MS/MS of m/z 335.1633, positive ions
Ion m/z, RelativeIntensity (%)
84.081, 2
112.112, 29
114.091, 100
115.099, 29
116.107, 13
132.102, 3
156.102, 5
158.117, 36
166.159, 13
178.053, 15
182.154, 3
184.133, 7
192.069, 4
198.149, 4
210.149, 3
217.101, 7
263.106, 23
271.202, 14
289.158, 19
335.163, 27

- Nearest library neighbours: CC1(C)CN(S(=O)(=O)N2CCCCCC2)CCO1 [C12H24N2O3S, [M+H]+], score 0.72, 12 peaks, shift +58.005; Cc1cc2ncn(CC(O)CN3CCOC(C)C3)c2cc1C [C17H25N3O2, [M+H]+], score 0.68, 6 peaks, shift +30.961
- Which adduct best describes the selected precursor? [M+H]+
- Formula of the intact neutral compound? C14H26N2O5S
- Functional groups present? carboxylic acid, sulfonamide, piperidine, morpholine
- Propose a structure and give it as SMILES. CC1(C)CCN(S(=O)(=O)N2CCOC(C)(C)C2)C(C(=O)O)C1
- Instrument: Orbitrap ID-X
- Energy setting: NCE 20
